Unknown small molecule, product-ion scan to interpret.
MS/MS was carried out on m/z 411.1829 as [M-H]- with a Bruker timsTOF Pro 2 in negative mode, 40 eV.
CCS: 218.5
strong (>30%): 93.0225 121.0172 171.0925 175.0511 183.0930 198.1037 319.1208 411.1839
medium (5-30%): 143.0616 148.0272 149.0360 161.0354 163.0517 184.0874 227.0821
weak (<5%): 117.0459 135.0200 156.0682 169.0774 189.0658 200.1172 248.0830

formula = C25H24N4O2
smiles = O=C(c1ccc(OCc2ccccc2)nc1)N1CCC(c2nc3ccccc3[nH]2)CC1
